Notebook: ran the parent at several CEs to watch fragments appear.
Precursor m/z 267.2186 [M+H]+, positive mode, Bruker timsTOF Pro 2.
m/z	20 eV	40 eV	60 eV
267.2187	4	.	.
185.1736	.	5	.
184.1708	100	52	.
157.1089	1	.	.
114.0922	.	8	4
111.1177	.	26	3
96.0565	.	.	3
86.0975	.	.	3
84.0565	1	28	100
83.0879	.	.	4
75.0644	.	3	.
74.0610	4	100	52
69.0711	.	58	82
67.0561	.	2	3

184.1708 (C11H22NO+) rules the low-energy spectrum, and 84.0565 (C3H6N3+) rules the high-energy one.
fragments: 184.1708 C11H22NO+; 111.1177 C8H15+; 84.0565 C3H6N3+; 74.0610 C3H8NO+; 69.0711 C5H9+
formula: C14H26N4O
smiles: CCC1CCC(N(CCO)Cc2ncnn2C)CC1
